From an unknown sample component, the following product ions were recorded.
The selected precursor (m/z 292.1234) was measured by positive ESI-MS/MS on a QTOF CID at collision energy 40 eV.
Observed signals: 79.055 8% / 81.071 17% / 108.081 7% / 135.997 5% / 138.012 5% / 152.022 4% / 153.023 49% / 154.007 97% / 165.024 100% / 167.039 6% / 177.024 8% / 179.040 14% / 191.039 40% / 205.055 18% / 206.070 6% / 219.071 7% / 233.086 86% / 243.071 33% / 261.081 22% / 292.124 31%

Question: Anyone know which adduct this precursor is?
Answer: [M+H]+
Question: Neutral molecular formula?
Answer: C13H17N5OS
Question: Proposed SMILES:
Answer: CNC(=O)C1CC(C)CN(c2ncnc3scnc23)C1
Question: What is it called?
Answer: N,5-dimethyl-1-{[1,3]thiazolo[5,4-d]pyrimidin-7-yl}piperidine-3-carboxamide
